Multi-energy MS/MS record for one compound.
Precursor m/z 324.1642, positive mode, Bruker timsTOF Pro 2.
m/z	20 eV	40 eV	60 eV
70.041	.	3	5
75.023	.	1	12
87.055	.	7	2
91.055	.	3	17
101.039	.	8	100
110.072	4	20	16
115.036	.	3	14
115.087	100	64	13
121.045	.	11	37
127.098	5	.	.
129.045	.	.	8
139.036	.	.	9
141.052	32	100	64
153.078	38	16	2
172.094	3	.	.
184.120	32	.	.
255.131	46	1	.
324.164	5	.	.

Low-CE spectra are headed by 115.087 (C5H11N2O+); high-CE spectra are headed by 101.039 (C8H5+).
1. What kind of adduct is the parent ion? [M+H]+
2. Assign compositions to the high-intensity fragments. 255.131 C13H17F2N2O+; 184.120 C7H14N5O+; 153.078 C6H9N4O+; 141.052 C8H7F2+; 115.087 C5H11N2O+; 115.036 C6H5F2+; 110.072 C5H8N3+; 101.039 C8H5+
3. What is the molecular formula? C15H19F2N5O
4. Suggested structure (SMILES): CC(c1ccc(F)c(F)c1)N(C)C(=O)NCCCn1cncn1
5. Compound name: 1-[1-(3,4-difluorophenyl)ethyl]-1-methyl-3-[3-(1H-1,2,4-triazol-1-yl)propyl]urea
